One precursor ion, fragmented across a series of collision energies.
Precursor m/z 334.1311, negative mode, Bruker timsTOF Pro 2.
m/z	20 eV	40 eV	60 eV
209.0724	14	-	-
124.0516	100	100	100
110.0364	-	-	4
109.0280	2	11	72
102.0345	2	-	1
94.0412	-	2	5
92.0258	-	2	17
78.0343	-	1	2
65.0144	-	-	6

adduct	[M-H]-
fragments	209.0724 C13H9N2O-; 124.0516 C5H6N3O-; 92.0258 C4H2N3-
formula	C18H17N5O2
smiles	COc1nccc(NC(=O)NC(c2ccccc2)c2ccncc2)n1
